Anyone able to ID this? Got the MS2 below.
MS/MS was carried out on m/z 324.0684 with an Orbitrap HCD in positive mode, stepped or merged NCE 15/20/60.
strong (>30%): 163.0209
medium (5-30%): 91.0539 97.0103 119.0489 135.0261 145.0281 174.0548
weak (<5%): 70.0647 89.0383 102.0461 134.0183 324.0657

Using [M+H]+, the arithmetic 324.0684 - 1.0073 gives 323.0611 Da for M.
Elemental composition C18H13NO3S (-1.5 ppm, RDBE 13), picked from 36 formulas within 5 ppm.
Can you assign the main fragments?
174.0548 C10H8NO2+, loss of C8H6OS
163.0209 C9H7OS+, loss of C9H7NO2
145.0281 C9H5O2+, loss of C9H9NOS
135.0261 C8H7S+, loss of C10H7NO3
134.0183 C8H6S+, loss of C10H8NO3
119.0489 C8H7O+, loss of C10H7NO2S
97.0103 C5H5S+, loss of C13H9NO3
91.0539 C7H7+, loss of C11H7NO3S
Possible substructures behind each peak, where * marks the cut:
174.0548 *CNC(=O)c1cc2ccccc2o1
163.0209 *Cc1cc(-c2ccco2)cs1
145.0281 *C(=O)c1cc2ccccc2o1
119.0489 *c1cc2ccccc2o1
With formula C18H13NO3S, the structure that explains the spectrum is O=C(NCc1cc(-c2ccco2)cs1)c1cc2ccccc2o1.
